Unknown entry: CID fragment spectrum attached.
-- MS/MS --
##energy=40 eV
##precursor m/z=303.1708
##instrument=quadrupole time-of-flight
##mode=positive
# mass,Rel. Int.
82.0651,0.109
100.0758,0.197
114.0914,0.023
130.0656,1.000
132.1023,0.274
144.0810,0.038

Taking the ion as [M+H]+, the neutral mass is 303.1708 - 1.0073 = 302.1635 Da.
Mass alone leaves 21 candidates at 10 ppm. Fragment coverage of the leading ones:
C8H24FN6O3P +1.2 ppm, 93%
C17H22N2O3 +1.6 ppm, 100%
C14H23FN2O4 -2.2 ppm, 37%
C11H23N6O2P +5.0 ppm, 37%
C15H19FN6 -6.6 ppm, 70%
Highest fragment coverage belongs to C17H22N2O3, which deviates by +1.6 ppm and has RDBE 8.
My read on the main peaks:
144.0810 C10H10N+, loss of C7H13NO3
132.1023 C6H14NO2+, loss of C11H9NO
130.0656 C9H8N+, loss of C8H15NO3
100.0758 C5H10NO+, loss of C12H13NO2
82.0651 C5H8N+, loss of C12H15NO3
The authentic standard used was 1-[(2S,4R)-2-(hydroxymethyl)-4-methoxypyrrolidin-1-yl]-3-(1H-indol-5-yl)propan-1-one, C17H22N2O3, SMILES C1(OC)CC(CO)N(C(=O)CCc2ccc3[nH]ccc3c2)C1.
